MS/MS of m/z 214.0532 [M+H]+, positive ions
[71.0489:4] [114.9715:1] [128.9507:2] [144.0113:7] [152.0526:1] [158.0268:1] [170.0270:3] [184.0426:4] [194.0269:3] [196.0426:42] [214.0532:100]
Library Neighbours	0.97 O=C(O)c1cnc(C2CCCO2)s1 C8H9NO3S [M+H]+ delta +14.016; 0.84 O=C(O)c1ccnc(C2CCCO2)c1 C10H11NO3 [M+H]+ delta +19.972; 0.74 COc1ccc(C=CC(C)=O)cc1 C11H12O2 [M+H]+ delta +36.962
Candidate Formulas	C9H11NO3S (-0.2 ppm), C7H13F2NS2 (+0.8 ppm), C7H5F2N5O (-1.4 ppm), C10H4FN5 (+4.0 ppm), C6H9F2NO5 (+4.9 ppm); 6 CHNOPSFCl formulas within 5 ppm
Formula	C9H11NO3S
Smiles	Cc1nc(C2CCCO2)sc1C(=O)O
Instrument	Orbitrap ID-X
Collision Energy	NCE 20%
